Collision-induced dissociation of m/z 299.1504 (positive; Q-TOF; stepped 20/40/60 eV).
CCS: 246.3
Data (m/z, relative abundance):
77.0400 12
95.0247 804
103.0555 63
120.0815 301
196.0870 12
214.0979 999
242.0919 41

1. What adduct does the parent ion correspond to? [M+H]+
2. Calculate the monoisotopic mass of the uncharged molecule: 298.1430
3. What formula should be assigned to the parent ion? C16H19N4O2+
4. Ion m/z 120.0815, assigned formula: C8H10N+
5. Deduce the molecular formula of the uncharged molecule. C16H18N4O2
6. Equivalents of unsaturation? 10
7. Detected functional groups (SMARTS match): amide; benzene ring; pyrazole
8. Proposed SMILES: C(=O)(NC1CC1)C(Cc1ccccc1)NC(=O)c1cc[nH]n1
